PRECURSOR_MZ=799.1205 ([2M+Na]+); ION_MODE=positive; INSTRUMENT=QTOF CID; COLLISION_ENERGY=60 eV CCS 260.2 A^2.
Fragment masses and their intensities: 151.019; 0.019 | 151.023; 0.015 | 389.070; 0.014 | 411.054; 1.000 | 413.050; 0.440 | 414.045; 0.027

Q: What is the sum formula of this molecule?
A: C19H17ClN2O3S
Q: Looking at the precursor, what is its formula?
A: C38H34Cl2N4NaO6S2+
Q: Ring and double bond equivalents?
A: 12
Q: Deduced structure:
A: O=C(Cc1coc(-c2cccs2)n1)N1CCOC(c2cccc(Cl)c2)C1
